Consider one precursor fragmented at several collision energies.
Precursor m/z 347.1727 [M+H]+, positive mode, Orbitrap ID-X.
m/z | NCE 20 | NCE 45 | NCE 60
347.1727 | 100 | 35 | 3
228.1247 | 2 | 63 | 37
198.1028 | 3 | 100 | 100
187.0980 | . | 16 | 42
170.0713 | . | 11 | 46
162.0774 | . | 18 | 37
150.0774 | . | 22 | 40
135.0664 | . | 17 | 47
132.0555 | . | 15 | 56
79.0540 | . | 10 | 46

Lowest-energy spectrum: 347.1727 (C18H19N8+) on top. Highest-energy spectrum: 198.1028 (C12H12N3+) on top.
Formula	C18H18N8
Smiles	c1cn2c(C)nnc2c(N2CCC3CN(c4ccc(C#N)cn4)CC32)n1
